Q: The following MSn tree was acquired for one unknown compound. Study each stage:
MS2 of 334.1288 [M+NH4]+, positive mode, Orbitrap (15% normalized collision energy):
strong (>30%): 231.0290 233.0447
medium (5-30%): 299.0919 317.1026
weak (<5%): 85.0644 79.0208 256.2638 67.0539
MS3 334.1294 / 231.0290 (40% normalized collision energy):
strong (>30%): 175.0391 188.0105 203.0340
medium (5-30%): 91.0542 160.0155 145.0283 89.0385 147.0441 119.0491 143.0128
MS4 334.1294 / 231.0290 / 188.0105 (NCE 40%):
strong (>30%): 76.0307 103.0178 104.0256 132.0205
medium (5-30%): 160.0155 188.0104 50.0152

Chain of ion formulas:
C17H20NO6+, minus C5H13NO gives C12H7O5+, minus C2H3O gives C10H4O4+
{"formula": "C17H16O6", "name": "Byakangelicol", "smiles": "COc1c2ccoc2c(OCC2OC2(C)C)c2oc(=O)ccc12", "main_genus": "Angelica"}
